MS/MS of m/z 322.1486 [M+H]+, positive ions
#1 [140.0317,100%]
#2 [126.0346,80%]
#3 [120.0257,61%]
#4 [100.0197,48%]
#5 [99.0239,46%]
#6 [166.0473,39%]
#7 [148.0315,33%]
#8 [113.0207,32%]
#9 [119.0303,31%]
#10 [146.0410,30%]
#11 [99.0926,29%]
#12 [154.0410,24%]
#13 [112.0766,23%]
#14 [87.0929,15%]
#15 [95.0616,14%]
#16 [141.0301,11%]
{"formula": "C15H17F2N5O", "fragments": "113.0207 C6H3F2+; 112.0766 C6H10NO+; 99.0926 C5H11N2+", "smiles": "CC(=O)N1CCN(Cc2cn(-c3c(F)cccc3F)nn2)CC1", "instrument": "Bruker timsTOF Pro 2", "collision_energy": "60 eV", "ccs": "178.2"}
